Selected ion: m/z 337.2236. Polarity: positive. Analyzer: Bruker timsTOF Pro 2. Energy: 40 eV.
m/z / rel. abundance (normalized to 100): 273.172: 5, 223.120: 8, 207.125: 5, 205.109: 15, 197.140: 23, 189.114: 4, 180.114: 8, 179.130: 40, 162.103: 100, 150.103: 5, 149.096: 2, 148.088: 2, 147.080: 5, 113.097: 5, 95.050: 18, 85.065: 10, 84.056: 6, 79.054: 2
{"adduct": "[M+H]+", "neutral_mass": "336.2161", "precursor_ion": "C17H29N4O3+", "fragments": "205.109 C10H13N4O+, 197.140 C9H17N4O+, 179.130 C9H15N4+, 162.103 C9H12N3+, 95.050 C6H7O+", "formula": "C17H28N4O3", "rdbe": "6", "groups": "amide, alcohol", "smiles": "CCOC1(C(=O)NCC2CC(c3nncn3C)CC2O)CCCC1"}
